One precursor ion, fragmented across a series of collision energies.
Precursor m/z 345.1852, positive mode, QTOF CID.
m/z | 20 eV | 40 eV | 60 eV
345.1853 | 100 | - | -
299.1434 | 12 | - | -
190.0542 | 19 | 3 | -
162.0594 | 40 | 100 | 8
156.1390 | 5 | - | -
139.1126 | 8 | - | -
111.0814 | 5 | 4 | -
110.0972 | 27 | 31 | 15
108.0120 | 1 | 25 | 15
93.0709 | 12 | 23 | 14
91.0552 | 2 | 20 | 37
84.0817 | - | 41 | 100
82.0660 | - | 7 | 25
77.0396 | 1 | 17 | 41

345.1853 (C16H29N2O4S+) is most intense at low collision energy but is overtaken by 84.0817 (C5H10N+) at high collision energy.
1. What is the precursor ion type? [M+H]+
2. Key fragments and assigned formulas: 299.1434 C14H23N2O3S+; 190.0542 C7H12NO3S+; 162.0594 C6H12NO2S+; 110.0972 C7H12N+; 108.0120 C2H6NO2S+; 93.0709 C7H9+; 91.0552 C7H7+; 84.0817 C5H10N+
3. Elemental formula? C16H28N2O4S
4. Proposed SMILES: CCOC1CC(NC(=O)C2CCN(S(C)(=O)=O)CC2)C12CCC2
